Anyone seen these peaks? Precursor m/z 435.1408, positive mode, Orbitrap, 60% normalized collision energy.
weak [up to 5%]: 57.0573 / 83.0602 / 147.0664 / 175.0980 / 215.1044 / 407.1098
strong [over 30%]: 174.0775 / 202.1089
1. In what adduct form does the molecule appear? [M+H]+
2. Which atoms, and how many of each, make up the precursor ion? C19H21F2N6O2S+
3. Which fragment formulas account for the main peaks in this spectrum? 407.1098 C17H17F2N6O2S+; 202.1089 C10H12N5+; 174.0775 C8H8N5+
4. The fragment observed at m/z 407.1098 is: C17H17F2N6O2S+
5. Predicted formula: C19H20F2N6O2S
6. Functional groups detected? sulfonamide, benzene ring, aryl fluoride
7. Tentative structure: CN(C1CN(c2ccc3nnc(C4CCC4)n3n2)C1)S(=O)(=O)c1cc(F)cc(F)c1
